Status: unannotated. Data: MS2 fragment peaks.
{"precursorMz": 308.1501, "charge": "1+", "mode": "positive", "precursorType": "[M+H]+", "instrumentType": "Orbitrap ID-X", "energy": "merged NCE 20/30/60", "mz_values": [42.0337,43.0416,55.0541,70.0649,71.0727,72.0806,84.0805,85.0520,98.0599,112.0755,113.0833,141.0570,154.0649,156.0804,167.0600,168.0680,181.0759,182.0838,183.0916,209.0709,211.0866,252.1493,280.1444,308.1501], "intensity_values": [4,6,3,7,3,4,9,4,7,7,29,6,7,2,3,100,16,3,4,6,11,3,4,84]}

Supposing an [M+H]+ ion, M works out to 308.1501 - 1.0073 = 307.1428 Da.
Filtering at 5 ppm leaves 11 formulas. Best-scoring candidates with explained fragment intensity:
C9H21N7O3S +0.5 ppm, 46%
C13H22FNO6 -1.0 ppm, 33%
C17H17N5O -1.6 ppm, 100%
C12H17F4N5 +2.7 ppm, 59%
C16H21NO5 +2.8 ppm, 36%
Under C17H17N5O, m/z 113.0833 reads as C6H11NO+; under C12H17F4N5 it has no valid formula.
C17H17N5O accounts for the largest share of fragment intensity and is selected (-1.6 ppm, RDBE 12).
Peak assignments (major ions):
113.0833 C6H11NO+, loss of C11H7N4
112.0755 C6H10NO+, loss of C11H8N4
98.0599 C5H8NO+, loss of C12H10N4
84.0805 C5H10N+, loss of C12H8N4O
70.0649 C4H8N+, loss of C13H10N4O; pyrrolinium (proline/pyrrolidine immonium)
The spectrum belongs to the C17H17N5O compound n1nn(CC(=O)N2CCCC2)cc1-c1cnc2ccccc2c1.
